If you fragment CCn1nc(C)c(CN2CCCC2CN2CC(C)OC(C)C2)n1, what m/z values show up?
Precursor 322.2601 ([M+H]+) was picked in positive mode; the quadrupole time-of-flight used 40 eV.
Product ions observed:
| M/Z | Height |
| :-: | :-: |
| 96.056 | 8 |
| 124.088 | 100 |
| 207.161 | 17 |
